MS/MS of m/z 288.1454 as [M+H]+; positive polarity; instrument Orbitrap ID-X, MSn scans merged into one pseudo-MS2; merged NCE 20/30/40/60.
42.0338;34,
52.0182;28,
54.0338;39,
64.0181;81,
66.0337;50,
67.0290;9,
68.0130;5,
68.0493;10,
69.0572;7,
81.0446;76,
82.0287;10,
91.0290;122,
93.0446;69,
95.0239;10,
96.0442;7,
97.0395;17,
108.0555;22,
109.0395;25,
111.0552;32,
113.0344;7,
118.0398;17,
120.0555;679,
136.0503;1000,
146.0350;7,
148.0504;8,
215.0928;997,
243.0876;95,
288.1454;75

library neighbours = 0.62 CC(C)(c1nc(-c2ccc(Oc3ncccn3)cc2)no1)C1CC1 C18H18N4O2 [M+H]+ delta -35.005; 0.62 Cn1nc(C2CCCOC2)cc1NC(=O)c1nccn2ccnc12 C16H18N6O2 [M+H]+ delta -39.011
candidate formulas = C10H22FNO7 (+0.3 ppm), C14H17N5O2 (-0.4 ppm), C14H25NOS2 (+1.3 ppm), C13H21NO6 (+4.3 ppm); 10 CHNOPSFCl formulas within 5 ppm
formula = C14H17N5O2
fragments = 243.0876 C12H11N4O2+; 215.0928 C11H11N4O+; 120.0555 C6H6N3+; 93.0446 C5H5N2+; 81.0446 C4H5N2+; 66.0337 C4H4N+; 64.0181 C4H2N+; 54.0338 C3H4N+
smiles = CN(C)C(=O)C1CCCN1C(=O)c1nccn2ccnc12
